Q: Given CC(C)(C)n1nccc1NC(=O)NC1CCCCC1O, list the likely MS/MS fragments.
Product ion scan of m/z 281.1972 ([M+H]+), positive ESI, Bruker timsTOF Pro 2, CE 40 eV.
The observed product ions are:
* 79.0555	5.1% C6H7+
* 81.0699	59.7% C6H9+
* 84.0558	30.1% C3H6N3+
* 98.0972	100.0% C6H12N+
* 110.0355	62.8% C4H4N3O+
* 116.1076	11.2% C6H14NO+
* 127.0621	6.7% C4H7N4O+
CCS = 166.7
